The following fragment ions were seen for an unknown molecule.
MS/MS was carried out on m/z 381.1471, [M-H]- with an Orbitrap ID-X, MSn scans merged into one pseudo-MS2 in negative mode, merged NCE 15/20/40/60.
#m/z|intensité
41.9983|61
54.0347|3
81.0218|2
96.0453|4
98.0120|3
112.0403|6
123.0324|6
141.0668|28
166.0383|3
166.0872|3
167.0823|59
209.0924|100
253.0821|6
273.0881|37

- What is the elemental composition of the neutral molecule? C18H23FN2O6
- Write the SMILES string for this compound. CC(C)C(NC(=O)OCc1ccccc1)C(=O)NC(CC(=O)O)C(=O)CF
